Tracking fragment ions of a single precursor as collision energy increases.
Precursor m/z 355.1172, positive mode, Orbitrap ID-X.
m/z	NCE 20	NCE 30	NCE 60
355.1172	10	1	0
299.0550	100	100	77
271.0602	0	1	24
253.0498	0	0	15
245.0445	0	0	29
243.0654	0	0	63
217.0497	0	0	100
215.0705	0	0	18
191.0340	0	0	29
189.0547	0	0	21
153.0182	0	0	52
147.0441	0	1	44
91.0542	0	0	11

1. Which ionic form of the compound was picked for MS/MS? [M+H]+
2. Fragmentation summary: 299.0550 C16H11O6+; 271.0602 C15H11O5+; 253.0498 C15H9O4+; 243.0654 C14H11O4+; 153.0182 C7H5O4+; 91.0542 C7H7+
3. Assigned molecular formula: C20H18O6
4. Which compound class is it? Isoflavonoids
5. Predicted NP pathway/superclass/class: Shikimates and Phenylpropanoids / Isoflavonoids / Isoflavones
6. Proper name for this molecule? Licoisoflavone A
7. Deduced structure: CC(C)=CCc1c(O)ccc(-c2coc3cc(O)cc(O)c3c2=O)c1O
